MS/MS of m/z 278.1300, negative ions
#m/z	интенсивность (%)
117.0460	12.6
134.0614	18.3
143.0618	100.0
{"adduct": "[M-H]-", "neutral_mass": "279.1372", "candidate_formulas": "C17H17N3O (+0.4 ppm), C14H18FN3O2 (-3.7 ppm), C15H22NO2P (-5.5 ppm), C10H14FN9 (+5.9 ppm), C11H22ClN3O3 (+8.3 ppm); 15 CHNOPSFCl formulas within 10 ppm", "formula": "C17H17N3O", "fragments": "143.0618 C9H7N2-; 134.0614 C8H8NO-; 117.0460 C7H5N2-", "groups": "amide; benzene ring; imidazole", "smiles": "Cc1ccc(C(=O)NC(C)c2nc3ccccc3[nH]2)cc1", "instrument": "Bruker timsTOF Pro 2", "collision_energy": "40 eV", "ccs": "173.4"}
